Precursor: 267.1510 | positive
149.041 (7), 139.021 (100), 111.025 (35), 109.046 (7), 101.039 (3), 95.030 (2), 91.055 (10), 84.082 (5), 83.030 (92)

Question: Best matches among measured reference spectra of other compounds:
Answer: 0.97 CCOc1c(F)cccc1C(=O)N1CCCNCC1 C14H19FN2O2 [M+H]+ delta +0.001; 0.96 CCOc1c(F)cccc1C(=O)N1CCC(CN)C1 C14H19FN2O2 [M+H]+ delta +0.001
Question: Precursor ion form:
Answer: [M+H]+
Question: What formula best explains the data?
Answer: C14H19FN2O2
Question: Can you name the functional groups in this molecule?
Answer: amide, secondary amine, benzene ring, pyrrolidine, aryl fluoride
Question: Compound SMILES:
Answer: C1CCC(CNC(=O)c2cccc(F)c2OCC)N1
Question: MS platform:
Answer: Bruker timsTOF Pro 2
Question: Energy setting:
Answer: 60 eV
Question: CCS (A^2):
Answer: 161.5
